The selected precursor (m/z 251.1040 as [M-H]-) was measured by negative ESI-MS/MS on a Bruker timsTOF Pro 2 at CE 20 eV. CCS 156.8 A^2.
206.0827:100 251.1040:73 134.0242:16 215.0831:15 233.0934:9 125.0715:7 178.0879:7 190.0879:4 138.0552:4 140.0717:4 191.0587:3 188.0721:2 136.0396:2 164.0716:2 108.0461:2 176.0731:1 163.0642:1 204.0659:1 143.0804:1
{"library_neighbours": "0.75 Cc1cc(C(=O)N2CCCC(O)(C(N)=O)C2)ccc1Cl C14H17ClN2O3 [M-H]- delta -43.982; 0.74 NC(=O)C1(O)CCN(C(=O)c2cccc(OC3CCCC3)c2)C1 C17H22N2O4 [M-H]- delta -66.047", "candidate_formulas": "C12H16N2O4 (+1.1 ppm), C13H12N6 (-4.2 ppm), C11H19F2O2P (+8.7 ppm); 15 CHNOPSFCl formulas within 10 ppm", "formula": "C12H16N2O4", "neutral_losses": "H2O (water) to 233.0934; H4O2 (two waters) to 215.0831; CH3NO (formamide (or NH3 + CO)) to 206.0827", "rdbe": "6", "smiles": "Cc1occc1C(=O)N1CCCC(O)(C(N)=O)C1"}
